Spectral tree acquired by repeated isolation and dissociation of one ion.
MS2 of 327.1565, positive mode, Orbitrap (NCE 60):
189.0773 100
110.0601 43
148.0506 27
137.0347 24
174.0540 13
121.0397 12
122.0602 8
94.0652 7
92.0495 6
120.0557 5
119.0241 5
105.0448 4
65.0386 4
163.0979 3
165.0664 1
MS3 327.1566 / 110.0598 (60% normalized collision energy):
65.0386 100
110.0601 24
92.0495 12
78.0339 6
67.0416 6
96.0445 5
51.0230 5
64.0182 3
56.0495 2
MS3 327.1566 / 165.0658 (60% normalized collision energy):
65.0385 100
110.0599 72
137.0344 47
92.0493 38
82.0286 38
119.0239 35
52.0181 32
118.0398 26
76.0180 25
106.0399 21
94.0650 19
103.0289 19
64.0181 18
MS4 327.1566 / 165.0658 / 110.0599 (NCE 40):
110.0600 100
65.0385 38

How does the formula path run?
C16H19N6O2+, minus C10H11N5O gives C6H8NO+
C16H19N6O2+, minus C8H10N4 gives C8H9N2O2+, minus C2HNO gives C6H8NO+
- Precursor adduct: [M+H]+
- Chemical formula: C16H18N6O2
- Molecular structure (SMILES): COc1ncccc1CNC(=O)Nc1cnc2c(c1)c(C)nn2C
